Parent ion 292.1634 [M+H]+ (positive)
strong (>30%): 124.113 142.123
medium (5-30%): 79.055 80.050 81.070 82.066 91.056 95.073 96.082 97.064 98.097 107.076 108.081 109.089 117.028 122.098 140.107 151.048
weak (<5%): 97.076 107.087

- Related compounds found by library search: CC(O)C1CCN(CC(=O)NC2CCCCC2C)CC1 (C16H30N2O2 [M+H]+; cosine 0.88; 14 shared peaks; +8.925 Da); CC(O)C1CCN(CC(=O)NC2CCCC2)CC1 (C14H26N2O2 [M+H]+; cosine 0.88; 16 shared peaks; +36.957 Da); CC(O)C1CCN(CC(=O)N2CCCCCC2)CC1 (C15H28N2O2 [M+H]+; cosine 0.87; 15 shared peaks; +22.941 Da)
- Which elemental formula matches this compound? C13H20F3N3O
- Assigned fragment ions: 142.123 C8H16NO+; 124.113 C8H14N+; 109.089 C7H11N+; 97.064 C6H9O+; 79.055 C6H7+
- Give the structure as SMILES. OC(C)C1CCN(Cc2nccn2CC(F)(F)F)CC1
- MS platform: Bruker timsTOF Pro 2
- CE: 60 eV
- Collision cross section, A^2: 162.3
